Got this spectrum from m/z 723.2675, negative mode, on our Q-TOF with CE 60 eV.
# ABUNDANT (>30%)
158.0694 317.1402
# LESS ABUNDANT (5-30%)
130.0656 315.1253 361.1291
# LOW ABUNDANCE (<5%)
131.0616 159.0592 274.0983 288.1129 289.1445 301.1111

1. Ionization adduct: [2M-H]-
2. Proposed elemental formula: C20H18N4O3
3. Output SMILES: n1cncn1-c1ccc(C(=O)N2Cc3ccccc3CC2C(=O)O)c(C)c1
